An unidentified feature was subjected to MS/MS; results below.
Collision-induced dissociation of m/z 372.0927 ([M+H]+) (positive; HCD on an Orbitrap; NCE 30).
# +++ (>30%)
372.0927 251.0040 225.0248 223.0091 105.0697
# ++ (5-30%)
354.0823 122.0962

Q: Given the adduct [M+H]+, what is the neutral mass? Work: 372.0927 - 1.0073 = 371.0854 Da.
The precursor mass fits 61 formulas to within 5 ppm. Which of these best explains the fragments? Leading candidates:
C11H14ClN9O4 -0.8 ppm, 100%
C19H18ClN3OS -1.3 ppm, 100%
C16H13N5O6 -3.1 ppm, 100%
Fragments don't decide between C19H18ClN3OS and C16H13N5O6 here. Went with C19H18ClN3OS (-1.3 ppm, RDBE 12).
Peak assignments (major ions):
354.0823 C19H17ClN3S+, loss of water (H2O)
251.0040 C11H8ClN2OS+, loss of C8H11N
225.0248 C10H10ClN2S+, loss of C9H9NO
223.0091 C10H8ClN2S+, loss of C9H11NO
122.0962 C8H12N+, loss of C11H7ClN2OS
105.0697 C8H9+, loss of C11H10ClN3OS
Final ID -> O=C(Cc1csc(Nc2cccc(Cl)c2)n1)NCCc1ccccc1 | C19H18ClN3OS
